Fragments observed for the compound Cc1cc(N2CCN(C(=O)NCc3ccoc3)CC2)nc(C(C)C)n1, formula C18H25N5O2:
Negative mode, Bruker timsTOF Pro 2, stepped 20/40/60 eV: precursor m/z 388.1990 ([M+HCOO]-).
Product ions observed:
150.103:25[C8H12N3-] 164.118:4[C9H14N3-] 190.123:3 219.161:100[C12H19N4-] 342.192:41[C18H24N5O2-]
